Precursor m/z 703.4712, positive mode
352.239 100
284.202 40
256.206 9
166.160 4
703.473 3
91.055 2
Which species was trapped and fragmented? [2M+H]+
Q: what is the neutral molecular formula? C22H29N3O
Write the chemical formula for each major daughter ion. 352.239 C22H30N3O+, 284.202 C19H26NO+, 256.206 C18H26N+, 166.160 C11H20N+
Which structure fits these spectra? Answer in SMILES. CC1CCN(C(=O)c2ccc(Cn3cccn3)cc2)CC12CCCCC2
Identify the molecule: 5-methyl-2-{4-[(1H-pyrazol-1-yl)methyl]benzoyl}-2-azaspiro[5.5]undecane
MS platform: Bruker timsTOF Pro 2
CE: stepped 20/40/60 eV
CCS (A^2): 264.6
